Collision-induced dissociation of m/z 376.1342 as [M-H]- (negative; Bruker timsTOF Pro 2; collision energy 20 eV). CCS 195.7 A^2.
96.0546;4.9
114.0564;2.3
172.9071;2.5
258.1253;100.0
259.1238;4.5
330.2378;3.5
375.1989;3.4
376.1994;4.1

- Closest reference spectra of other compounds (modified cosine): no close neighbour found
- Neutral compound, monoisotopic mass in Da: 377.1409
- Formulas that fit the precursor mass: C18H23N3O4S (+1.5 ppm), C15H21F6NO3 (-2.9 ppm), C12H26Cl2FN5O3 (+4.8 ppm), C16H26ClFN3O2P (-5.4 ppm), C21H17F2N5 (-9.9 ppm); 98 CHNOPSFCl formulas within 10 ppm
- What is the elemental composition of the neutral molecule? C18H23N3O4S
- How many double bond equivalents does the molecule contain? 9
- Structure, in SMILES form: COc1ccccc1CCC(=O)Nc1cc(C)nn1C1CCS(=O)(=O)C1
